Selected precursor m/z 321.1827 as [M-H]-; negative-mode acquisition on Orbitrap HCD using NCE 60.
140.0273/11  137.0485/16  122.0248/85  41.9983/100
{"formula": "C17H26N2O4", "diagnostic_ions": "41.9983 = cyanate", "smiles": "COc1ccc(NC(=O)NCC(O)C2CCCCC2)c(OC)c1"}
